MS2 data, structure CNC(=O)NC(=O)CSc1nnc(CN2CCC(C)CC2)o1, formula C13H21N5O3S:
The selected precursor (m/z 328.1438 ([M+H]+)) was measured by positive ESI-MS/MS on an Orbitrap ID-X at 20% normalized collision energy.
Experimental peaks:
112.112[100] C7H14N+
271.122[10] C11H19N4O2S+
297.102[18] C12H17N4O3S+
328.143[4] C13H22N5O3S+
